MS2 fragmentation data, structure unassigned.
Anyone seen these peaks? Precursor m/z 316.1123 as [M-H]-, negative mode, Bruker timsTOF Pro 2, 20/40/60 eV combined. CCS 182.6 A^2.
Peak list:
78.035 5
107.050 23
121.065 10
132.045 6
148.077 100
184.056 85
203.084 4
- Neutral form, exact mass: 317.1198
- What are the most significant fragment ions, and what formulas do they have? 203.084 C11H11N2O2-, 184.056 C7H10N3OS-, 148.077 C9H10NO-, 132.045 C8H6NO-, 121.065 C8H9O-, 107.050 C7H7O-
- Neutral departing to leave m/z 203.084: C5H7NS
- Which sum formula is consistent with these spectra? C16H19N3O2S
- Rings/DBs: 9
- Putative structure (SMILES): Cc1nc(CNC(=O)NC2COc3ccccc3C2)sc1C
